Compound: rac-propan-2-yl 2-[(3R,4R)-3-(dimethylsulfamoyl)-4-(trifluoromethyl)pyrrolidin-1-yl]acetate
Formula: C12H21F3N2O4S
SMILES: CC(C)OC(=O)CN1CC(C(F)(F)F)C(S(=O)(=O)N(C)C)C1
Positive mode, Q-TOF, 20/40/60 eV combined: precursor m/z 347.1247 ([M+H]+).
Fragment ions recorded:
  81.0576/3 "C5H7N+"
  91.0359/6 "C4H5F2+"
  103.0358/4 "C5H5F2+"
  128.0513/3
  139.0372/15
  150.0533/64 "C6H7F3N+"
  152.0688/6 "C6H9F3N+"
  168.0639/21 "C6H9F3NO+"
  196.0589/23
  259.0733/40 "C8H14F3N2O2S+"
  305.0793/100 "C9H16F3N2O4S+"
  347.1259/33 "C12H22F3N2O4S+"
CCS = 172.8
